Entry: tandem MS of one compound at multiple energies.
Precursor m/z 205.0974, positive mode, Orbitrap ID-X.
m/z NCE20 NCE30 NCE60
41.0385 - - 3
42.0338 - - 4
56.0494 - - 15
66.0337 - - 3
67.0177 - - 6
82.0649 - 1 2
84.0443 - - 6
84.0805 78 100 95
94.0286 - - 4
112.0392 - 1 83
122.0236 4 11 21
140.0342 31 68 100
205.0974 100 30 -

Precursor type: [M+H]+. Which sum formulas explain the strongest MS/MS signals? 122.0236 C6H4NO2+, 112.0392 C5H6NO2+, 84.0805 C5H10N+, 56.0494 C3H6N+. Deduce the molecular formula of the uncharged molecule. C11H12N2O2. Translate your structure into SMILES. O=C1c2cccnc2OCC2CCCN12.
